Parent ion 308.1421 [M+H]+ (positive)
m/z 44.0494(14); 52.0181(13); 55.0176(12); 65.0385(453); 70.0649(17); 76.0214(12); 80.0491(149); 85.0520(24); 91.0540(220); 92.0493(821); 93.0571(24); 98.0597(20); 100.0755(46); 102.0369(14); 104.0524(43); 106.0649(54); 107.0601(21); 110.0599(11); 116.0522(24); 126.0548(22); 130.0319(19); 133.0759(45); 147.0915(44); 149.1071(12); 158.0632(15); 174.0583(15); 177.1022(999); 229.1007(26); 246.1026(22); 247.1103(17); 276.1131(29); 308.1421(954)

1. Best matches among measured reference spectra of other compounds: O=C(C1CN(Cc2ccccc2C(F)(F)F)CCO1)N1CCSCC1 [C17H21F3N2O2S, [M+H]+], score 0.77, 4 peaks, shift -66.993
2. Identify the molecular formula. C15H21N3O2S
3. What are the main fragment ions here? 177.1022 C10H13N2O+; 147.0915 C9H11N2+; 133.0759 C8H9N2+; 106.0649 C7H8N+; 104.0524 C4H10NS+; 100.0755 C5H10NO+; 92.0493 C6H6N+; 80.0491 C5H6N+
4. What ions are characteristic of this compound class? 100.0755 = methylene-morpholinium
5. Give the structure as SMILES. O=C(C1CN(Cc2ccncc2)CCO1)N1CCSCC1
6. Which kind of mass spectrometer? Orbitrap ID-X, MSn scans merged into one pseudo-MS2
7. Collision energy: NCE 20/40/45/60 merged
